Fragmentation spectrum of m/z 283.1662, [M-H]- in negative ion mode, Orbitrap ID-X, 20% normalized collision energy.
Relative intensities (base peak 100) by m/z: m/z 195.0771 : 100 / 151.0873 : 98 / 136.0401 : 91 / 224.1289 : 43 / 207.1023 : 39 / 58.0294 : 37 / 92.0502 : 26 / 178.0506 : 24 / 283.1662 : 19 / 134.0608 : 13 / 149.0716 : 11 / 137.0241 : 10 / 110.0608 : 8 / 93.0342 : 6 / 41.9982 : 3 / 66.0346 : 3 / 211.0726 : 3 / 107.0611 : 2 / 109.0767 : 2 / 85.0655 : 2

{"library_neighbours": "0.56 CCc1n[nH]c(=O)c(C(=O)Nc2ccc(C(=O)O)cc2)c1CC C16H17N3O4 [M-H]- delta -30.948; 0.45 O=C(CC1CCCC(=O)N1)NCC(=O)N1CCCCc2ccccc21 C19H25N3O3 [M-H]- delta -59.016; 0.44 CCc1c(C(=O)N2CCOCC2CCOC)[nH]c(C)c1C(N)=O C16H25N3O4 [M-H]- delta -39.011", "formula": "C14H24N2O4", "fragments": "224.1289 C12H18NO3-, 207.1023 C12H15O3-, 195.0771 C9H11N2O3-, 151.0873 C8H11N2O-, 136.0401 C7H6NO2-", "name": "Oseltamivir acid", "smiles": "CCC(CC)OC1C=C(C(=O)O)CC(N)C1NC(C)=O"}
